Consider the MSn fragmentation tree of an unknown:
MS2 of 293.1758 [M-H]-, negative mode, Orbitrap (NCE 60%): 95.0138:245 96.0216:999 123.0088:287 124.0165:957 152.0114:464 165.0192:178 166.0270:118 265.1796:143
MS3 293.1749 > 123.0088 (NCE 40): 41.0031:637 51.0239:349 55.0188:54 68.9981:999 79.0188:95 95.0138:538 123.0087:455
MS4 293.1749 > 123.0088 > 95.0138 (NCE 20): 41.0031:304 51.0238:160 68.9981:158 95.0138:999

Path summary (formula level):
C17H25O4- -(C11H22O)-> C6H3O3- -(CO)-> C5H3O2-
Composition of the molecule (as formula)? C17H26O4. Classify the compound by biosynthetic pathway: Polyketides > Aromatic polyketides. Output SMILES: CCCCCCCCCCCC1=C(O)C(=O)C=C(O)C1=O. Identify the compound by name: Embelin. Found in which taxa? Embelia ribes, Ardisia paniculata, Myrsine umbellata, Myrsine melanophloeos and others.
